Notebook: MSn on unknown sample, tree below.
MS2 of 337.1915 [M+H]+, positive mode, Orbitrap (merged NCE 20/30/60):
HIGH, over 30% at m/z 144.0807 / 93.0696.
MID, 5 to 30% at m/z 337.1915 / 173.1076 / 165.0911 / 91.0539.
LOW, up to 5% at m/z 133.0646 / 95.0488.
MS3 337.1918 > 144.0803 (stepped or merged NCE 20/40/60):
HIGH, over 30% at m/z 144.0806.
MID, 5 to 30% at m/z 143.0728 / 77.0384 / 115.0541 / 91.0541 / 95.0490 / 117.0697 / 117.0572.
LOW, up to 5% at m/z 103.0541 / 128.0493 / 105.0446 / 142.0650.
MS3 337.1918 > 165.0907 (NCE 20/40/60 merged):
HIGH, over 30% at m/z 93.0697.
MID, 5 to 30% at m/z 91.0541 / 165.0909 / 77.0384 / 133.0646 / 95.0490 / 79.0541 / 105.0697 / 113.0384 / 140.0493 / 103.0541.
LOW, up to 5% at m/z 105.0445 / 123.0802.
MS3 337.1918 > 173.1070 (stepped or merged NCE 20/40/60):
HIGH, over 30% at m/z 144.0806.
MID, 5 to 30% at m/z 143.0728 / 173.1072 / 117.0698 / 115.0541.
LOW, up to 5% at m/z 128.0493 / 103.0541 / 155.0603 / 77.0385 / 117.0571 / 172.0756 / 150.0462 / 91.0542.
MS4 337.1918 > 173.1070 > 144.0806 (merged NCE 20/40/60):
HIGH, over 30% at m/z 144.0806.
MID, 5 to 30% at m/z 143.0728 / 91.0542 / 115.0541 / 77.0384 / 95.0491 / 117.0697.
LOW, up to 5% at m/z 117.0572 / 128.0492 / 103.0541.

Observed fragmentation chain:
C21H25N2O2+ -(C11H15NO2)-> C10H10N+
C21H25N2O2+ -(C11H12N2)-> C10H13O2+
Q: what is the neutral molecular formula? C21H24N2O2. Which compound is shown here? Catharanthine. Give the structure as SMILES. [nH]1c2c(c3ccccc13)CCN1CC3C=C(CC)C1C2(C(=O)OC)C3. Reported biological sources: Catharanthus roseus, Tabernaemontana divaricata, Tabernaemontana catharinensis, Catharanthus trichophyllus and others.
